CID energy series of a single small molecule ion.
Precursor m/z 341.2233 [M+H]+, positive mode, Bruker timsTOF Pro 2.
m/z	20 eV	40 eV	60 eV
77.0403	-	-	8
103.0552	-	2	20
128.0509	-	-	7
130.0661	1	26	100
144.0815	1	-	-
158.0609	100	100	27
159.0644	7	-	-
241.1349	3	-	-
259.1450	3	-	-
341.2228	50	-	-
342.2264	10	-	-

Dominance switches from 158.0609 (C10H8NO+) to 130.0661 (C9H8N+) across the collision energy range.
Q: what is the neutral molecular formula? C21H28N2O2. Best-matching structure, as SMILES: Cn1ccc2c(C(=O)N3CCC(OC4CCCCC4)CC3)cccc21.
